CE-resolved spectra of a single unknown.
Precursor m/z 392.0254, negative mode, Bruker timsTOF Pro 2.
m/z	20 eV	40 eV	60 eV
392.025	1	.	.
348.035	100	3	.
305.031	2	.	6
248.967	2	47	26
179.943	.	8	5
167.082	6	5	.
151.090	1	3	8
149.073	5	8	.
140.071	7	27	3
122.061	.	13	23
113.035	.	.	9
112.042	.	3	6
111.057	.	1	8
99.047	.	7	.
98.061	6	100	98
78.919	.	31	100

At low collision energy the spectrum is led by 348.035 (C15H15BrN3O2-); at high energy, 78.919 (Br-) takes over.
Which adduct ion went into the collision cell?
[M-H]-
Can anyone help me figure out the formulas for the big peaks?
348.035 C15H15BrN3O2-, 248.967 C10H6BrN2O-, 140.071 C7H10NO2-, 122.061 C7H8NO-, 98.061 C5H8NO-, 78.919 Br-
What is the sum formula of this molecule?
C16H16BrN3O4
Enter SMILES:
CC(NC(=O)C1(C(=O)O)CCC1)c1nc(-c2ccc(Br)cc2)no1
